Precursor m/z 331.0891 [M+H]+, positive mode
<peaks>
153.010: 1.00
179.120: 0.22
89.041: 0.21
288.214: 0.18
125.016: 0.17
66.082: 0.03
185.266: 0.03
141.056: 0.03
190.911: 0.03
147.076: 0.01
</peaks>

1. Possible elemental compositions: C14H19ClN2O3S (+4.0 ppm), C11H15ClN6O4 (-7.6 ppm), C13H18ClF3O4 (-8.3 ppm); 84 CHNOPSFCl formulas within 10 ppm
2. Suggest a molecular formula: C14H19ClN2O3S
3. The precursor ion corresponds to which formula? C14H20ClN2O3S+
4. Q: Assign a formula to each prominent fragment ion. 153.010 C8H6ClO+; 125.016 C7H6Cl+
5. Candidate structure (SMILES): CCNS(=O)(=O)C1CCN(C(=O)c2ccc(Cl)cc2C)C1
6. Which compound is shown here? 1-(4-chloro-2-methylbenzoyl)-N-ethylpyrrolidine-3-sulfonamide
7. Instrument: Bruker timsTOF Pro 2
8. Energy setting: stepped 20/40/60 eV
9. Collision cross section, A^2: 169.8
